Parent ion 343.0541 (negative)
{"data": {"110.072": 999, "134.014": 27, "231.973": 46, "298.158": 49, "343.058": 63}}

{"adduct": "[M-H]-", "formula": "C14H15Cl2FN4O", "fragments": "110.072 C5H8N3-", "smiles": "CC(NC(=O)N(C)Cc1cc[nH]n1)c1cc(F)c(Cl)cc1Cl", "instrument": "Bruker timsTOF Pro 2", "collision_energy": "20/40/60 eV combined", "ccs": "184.7"}
